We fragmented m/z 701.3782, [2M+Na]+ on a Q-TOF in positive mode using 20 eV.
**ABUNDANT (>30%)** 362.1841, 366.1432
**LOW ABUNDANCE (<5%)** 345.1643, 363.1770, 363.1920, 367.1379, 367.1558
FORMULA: C20H25N3O2
RDBE: 10
